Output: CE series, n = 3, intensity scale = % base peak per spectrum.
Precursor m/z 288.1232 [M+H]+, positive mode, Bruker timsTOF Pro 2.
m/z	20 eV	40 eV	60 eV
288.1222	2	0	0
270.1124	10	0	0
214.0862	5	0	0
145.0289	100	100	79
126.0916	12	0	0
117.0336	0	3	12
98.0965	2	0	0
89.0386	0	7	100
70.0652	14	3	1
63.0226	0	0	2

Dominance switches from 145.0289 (C9H5O2+) to 89.0386 (C7H5+) across the collision energy range.
Assigned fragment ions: 270.1124 C16H16NO3+, 145.0289 C9H5O2+, 126.0916 C7H12NO+, 117.0336 C8H5O+, 89.0386 C7H5+, 70.0652 C4H8N+
Neutral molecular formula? C16H17NO4
Deduced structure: CC(CN(C(=O)c1coc2ccccc12)C1CC1)C(=O)O
